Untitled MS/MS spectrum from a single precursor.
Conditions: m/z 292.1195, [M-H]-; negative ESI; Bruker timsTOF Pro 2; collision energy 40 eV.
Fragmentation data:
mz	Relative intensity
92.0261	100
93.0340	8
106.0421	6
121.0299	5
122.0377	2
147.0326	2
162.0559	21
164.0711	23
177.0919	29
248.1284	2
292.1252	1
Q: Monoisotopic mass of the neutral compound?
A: 293.1263
Q: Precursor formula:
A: C15H18NO5-
Q: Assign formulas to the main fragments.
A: 177.0919 C11H13O2-, 164.0711 C9H10NO2-, 162.0559 C9H8NO2-, 121.0299 C7H5O2-, 106.0421 C7H6O-, 93.0340 C6H5O-, 92.0261 C6H4O-
Q: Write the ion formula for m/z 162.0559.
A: C9H8NO2-
Q: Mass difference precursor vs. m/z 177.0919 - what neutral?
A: C4H5NO3
Q: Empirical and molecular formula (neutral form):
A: C15H19NO5
Q: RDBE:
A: 7
Q: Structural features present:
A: carboxylic acid; amide; benzene ring
Q: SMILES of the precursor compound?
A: CC(NC(=O)c1cccc(OCC2CCCO2)c1)C(=O)O
